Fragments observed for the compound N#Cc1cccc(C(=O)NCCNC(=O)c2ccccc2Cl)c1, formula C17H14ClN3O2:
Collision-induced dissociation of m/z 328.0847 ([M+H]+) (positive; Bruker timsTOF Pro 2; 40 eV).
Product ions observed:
111.0002 24 C6H4Cl+
130.0294 9 C8H4NO+
138.9955 100 C7H4ClO+
173.0717 7 C10H9N2O+
181.0527 2 C9H10ClN2+
182.0376 2 C9H9ClNO+
CCS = 181.7
